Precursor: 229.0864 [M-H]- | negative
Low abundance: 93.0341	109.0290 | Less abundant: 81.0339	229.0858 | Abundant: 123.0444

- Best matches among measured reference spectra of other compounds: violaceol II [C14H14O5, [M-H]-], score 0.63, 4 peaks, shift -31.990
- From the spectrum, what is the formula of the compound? C14H14O3
- Rings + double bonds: 8
- Class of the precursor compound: Phenylpropanoids and polyketides / Stilbenes
- How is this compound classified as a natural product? Shikimates and Phenylpropanoids; Stilbenoids; Monomeric stilbenes
- What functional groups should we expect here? phenol; benzene ring
- Which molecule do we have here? Dihydroresveratrol
- What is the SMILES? Oc1ccc(CCc2cc(O)cc(O)c2)cc1
- MS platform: Orbitrap ID-X
- Which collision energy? NCE 30%
